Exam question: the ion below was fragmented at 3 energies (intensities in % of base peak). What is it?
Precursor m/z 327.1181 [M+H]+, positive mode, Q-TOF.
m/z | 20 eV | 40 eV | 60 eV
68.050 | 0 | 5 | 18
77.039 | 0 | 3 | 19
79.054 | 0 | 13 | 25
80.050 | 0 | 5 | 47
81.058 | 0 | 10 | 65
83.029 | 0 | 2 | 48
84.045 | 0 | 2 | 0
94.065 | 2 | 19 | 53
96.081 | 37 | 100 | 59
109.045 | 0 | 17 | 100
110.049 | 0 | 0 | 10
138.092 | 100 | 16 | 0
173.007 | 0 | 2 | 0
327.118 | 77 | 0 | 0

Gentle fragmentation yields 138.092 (C8H12NO+) as the main ion, while stronger fragmentation makes 109.045 (C7H6F+) the main ion.
Fragments: 138.092 C8H12NO+, 109.045 C7H6F+, 96.081 C6H10N+, 94.065 C6H8N+, 81.058 C5H7N+, 80.050 C5H6N+, 77.039 C6H5+
Formula: C15H19FN2O3S
Smiles: Cc1cc(S(=O)(=O)NCc2ncc(C(C)(C)C)o2)ccc1F
